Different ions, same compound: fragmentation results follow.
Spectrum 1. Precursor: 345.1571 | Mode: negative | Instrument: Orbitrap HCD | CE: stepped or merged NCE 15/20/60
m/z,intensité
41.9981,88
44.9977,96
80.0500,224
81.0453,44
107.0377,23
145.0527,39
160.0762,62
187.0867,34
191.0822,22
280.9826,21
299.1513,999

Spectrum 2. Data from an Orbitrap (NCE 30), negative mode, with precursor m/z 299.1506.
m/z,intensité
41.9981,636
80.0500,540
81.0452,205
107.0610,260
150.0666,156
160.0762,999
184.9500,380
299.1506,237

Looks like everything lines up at 300.1589 from 345.1571 as [M+HCOO]-, 300.1579 from 299.1506 as [M-H]- neutral.
{"formula": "C16H20N4O2", "fragments": "from the [M-H]- precursor, 160.0762 C10H10NO-, 150.0666 C7H8N3O-, 81.0452 C4H5N2-, 80.0500 C5H6N-, 41.9981 CNO-", "smiles": "COc1cccc(N2CCN(C(=O)c3[nH]ncc3C)CC2)c1"}
